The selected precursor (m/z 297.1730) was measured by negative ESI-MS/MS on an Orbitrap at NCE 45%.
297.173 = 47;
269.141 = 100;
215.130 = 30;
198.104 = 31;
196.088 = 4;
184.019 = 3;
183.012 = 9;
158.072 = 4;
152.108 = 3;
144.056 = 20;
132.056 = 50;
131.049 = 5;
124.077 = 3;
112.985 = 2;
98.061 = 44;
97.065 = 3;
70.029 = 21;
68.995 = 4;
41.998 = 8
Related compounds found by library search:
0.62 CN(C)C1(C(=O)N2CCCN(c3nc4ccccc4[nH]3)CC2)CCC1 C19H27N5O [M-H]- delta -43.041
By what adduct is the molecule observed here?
[M-H]-
What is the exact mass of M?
298.1794
So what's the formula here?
C17H22N4O
Determine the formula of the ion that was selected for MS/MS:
C17H21N4O-
Identify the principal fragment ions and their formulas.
269.141 C15H17N4O-, 215.130 C12H15N4-, 198.104 C12H12N3-, 144.056 C8H6N3-, 132.056 C7H6N3-, 98.061 C5H8NO-, 70.029 C3H4NO-, 41.998 CNO-
Detected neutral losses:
C2H4 (ethylene) to 269.141
Notable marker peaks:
41.998 = cyanate
Structure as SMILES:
C1(C(=O)NC2CCN(c3nc4ccccc4[nH]3)CC2)CCC1
